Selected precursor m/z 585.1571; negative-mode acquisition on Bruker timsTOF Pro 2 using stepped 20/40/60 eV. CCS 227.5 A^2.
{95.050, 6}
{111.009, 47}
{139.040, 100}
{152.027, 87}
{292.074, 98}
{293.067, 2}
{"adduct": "[2M-H]-", "formula": "C15H16ClNO3", "fragments": "292.074 C15H15ClNO3-; 152.027 C8H7ClN-; 139.040 C7H7O3-; 111.009 C5H3O3-; 95.050 C6H7O-", "smiles": "O=C(CC1(C(=O)O)CCC1)N1CCc2ccc(Cl)cc21"}
